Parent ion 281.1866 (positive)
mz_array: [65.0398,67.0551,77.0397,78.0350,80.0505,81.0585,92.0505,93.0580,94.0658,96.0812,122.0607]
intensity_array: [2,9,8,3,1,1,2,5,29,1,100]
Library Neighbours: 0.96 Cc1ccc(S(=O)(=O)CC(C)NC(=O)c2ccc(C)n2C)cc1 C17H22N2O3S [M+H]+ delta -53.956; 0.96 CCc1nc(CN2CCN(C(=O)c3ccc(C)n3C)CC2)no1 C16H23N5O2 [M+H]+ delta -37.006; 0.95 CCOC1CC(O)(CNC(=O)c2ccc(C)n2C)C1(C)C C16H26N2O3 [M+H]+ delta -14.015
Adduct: [M+H]+
Candidate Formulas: C15H24N2O3 (+2.3 ppm), C13H26F2N2S (+3.0 ppm), C14H29ClO3 (-4.3 ppm), C15H27ClF2 (+8.5 ppm), C12H28N2O3S (-9.8 ppm); 13 CHNOPSFCl formulas within 10 ppm
Formula: C15H24N2O3
Precursor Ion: C15H25N2O3+
Fragments: 122.0607 C7H8NO+, 94.0658 C6H8N+, 93.0580 C6H7N+, 77.0397 C6H5+, 67.0551 C5H7+
Name: N-[3-hydroxy-1-(oxan-4-yl)propyl]-1,5-dimethyl-1H-pyrrole-2-carboxamide
Smiles: C1(C(CCO)NC(=O)c2ccc(C)n2C)CCOCC1
Instrument: Bruker timsTOF Pro 2
Collision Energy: 60 eV
Ccs: 167.8
